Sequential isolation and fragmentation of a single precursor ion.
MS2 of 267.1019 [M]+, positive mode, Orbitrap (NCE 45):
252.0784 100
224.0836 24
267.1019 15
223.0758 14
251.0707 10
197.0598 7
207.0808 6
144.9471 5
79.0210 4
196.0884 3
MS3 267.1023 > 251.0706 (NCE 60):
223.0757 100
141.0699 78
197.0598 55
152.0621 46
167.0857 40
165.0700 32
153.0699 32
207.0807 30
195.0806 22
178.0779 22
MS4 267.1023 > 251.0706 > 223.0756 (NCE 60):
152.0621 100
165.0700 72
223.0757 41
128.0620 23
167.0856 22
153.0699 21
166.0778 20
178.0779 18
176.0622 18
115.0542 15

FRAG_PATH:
C17H15O3+ -(CH4)-> C16H11O3+ -(CO)-> C15H11O2+
FORMULA: C17H15O3+
CLASS: O-methylated flavonoids
NAME: Dracorhodin
SMILES: COc1c(C)c(O)cc2[o+]c(-c3ccccc3)ccc12
MAIN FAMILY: Arecaceae
